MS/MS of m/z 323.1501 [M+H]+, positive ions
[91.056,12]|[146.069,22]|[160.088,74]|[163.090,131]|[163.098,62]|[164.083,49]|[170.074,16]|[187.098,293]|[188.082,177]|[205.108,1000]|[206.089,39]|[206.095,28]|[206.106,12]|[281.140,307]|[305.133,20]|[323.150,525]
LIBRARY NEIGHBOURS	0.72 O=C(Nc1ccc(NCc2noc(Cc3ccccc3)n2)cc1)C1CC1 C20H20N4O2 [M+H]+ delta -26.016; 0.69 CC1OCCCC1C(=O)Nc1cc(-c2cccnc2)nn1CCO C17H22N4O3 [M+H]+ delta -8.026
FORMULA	C18H18N4O2
SMILES	CC(=O)Nc1cccc(NCc2noc(Cc3ccccc3)n2)c1
INSTRUMENT	Bruker timsTOF Pro 2
COLLISION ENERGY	20 eV
CCS	177.6
